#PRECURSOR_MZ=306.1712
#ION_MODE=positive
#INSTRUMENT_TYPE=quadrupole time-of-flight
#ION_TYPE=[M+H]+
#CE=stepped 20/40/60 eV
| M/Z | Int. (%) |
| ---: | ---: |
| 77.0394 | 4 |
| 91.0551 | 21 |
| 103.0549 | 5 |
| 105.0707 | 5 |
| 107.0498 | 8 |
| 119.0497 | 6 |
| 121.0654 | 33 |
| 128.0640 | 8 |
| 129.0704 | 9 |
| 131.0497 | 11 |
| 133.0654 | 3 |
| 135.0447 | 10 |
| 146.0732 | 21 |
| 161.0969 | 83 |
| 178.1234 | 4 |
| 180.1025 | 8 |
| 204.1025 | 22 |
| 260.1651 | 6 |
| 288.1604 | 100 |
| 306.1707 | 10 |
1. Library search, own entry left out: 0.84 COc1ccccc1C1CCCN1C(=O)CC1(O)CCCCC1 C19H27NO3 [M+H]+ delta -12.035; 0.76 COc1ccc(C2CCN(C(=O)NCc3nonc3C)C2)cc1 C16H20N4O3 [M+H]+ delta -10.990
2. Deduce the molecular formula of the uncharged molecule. C17H23NO4
3. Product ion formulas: 288.1604 C17H22NO3+; 204.1025 C12H14NO2+; 161.0969 C11H13O+; 146.0732 C10H10O+; 121.0654 C8H9O+
4. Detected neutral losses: H2O (water) to 288.1604
5. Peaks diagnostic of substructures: 91.0551 = benzyl/tropylium
6. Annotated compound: 4-[3-(4-methoxyphenyl)pyrrolidin-1-yl]-2,2-dimethyl-4-oxobutanoic acid
7. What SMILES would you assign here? COc1ccc(C2CCN(C(=O)CC(C)(C)C(=O)O)C2)cc1
